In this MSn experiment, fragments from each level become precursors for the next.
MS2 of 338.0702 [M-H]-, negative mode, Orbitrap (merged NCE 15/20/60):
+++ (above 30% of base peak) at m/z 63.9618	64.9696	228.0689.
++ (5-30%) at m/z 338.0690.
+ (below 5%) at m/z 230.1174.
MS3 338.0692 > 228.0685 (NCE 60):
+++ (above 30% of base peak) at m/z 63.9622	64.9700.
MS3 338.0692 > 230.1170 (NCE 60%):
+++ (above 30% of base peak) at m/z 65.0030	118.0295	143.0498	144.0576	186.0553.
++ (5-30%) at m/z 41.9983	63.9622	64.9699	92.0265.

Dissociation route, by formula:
C15H16NO6S- -(C5H2O3)-> C10H14NO3S-
Formula: C15H17NO6S
Smiles: CCN(Cc1ccc(OC)cc1)S(=O)(=O)c1cc(C(=O)O)co1
